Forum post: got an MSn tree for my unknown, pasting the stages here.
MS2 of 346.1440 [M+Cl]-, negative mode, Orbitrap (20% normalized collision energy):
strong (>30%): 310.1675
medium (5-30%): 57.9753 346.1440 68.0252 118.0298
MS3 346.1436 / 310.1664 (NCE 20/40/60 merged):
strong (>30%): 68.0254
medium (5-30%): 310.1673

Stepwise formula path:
C17H21ClN5O-, minus ClH gives C17H20N5O-
Q: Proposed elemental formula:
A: C17H21N5O
Q: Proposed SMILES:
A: CC(C)C(Cn1ccnn1)NC(=O)Cn1ccc2ccccc21
